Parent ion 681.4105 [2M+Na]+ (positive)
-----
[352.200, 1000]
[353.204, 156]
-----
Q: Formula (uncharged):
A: C19H27N3O2
Q: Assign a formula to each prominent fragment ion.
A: 352.200 C19H27N3NaO2+
Q: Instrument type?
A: Bruker timsTOF Pro 2
Q: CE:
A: 20/40/60 eV combined
Q: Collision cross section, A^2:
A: 267.8
